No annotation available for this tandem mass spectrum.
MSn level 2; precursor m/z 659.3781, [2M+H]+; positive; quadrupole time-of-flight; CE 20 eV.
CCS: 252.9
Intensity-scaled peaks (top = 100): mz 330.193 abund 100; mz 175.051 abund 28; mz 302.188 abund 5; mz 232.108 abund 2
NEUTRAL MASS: 329.1852
PRECURSOR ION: C34H47N10O4+
FRAGMENTS: 330.193 C17H24N5O2+
FORMULA: C17H23N5O2
RDBE: 9
GROUPS: amide; methoxy; benzene ring
SMILES: CC(C)C(C)N(C(=O)c1ccc(OC)c(-n2cnnn2)c1)C1CC1
